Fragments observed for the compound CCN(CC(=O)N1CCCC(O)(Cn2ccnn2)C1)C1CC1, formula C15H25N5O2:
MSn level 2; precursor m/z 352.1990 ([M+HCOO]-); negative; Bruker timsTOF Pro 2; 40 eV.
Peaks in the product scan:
peak	mass	I	annotation
1	68.024	20	C2H2N3-
2	165.115	100	C8H13N4-
3	167.083	20
4	234.123	22
CCS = 182.2
